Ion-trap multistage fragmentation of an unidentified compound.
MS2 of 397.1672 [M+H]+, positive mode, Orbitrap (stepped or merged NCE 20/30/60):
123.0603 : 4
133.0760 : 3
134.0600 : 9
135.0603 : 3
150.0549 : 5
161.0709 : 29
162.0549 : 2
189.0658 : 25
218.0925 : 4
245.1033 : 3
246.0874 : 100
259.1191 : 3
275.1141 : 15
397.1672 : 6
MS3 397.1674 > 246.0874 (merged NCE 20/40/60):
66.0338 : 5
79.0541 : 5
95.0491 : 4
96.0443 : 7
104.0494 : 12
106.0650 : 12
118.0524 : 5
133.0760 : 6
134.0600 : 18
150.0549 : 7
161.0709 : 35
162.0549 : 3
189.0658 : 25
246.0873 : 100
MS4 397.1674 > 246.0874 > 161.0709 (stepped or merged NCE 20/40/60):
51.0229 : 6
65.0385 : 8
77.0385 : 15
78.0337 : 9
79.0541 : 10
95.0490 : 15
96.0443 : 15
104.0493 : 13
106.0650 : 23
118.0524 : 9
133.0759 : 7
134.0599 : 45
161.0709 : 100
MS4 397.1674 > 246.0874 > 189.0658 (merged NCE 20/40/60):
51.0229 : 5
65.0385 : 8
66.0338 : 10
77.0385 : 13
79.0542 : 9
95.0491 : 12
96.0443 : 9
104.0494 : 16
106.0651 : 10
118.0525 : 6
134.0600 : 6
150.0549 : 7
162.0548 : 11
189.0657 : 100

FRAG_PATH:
C21H22FN4O3+ -(C9H10FN)-> C12H12N3O3+ -(C2H3NO)-> C10H9N2O2+
FORMULA: C21H21FN4O3
SMILES: CCc1c(C(=O)N2CCC2c2cccc(F)c2)cnc2c1c(=O)n(C)c(=O)n2C
